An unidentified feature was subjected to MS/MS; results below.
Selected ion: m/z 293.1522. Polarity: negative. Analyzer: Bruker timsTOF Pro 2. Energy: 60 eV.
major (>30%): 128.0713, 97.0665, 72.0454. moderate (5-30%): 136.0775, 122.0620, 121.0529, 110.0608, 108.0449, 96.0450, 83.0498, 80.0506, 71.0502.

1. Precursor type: [M-H]-
2. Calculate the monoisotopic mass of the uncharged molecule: 294.1580
3. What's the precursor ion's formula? C15H21N2O4-
4. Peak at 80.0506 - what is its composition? C5H6N-
5. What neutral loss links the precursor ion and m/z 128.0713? C9H11NO2
6. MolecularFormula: C15H22N2O4
7. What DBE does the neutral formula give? 6
8. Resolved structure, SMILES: Cc1noc(C)c1CC(C)C(=O)NC(C)(C(=O)O)C1CC1
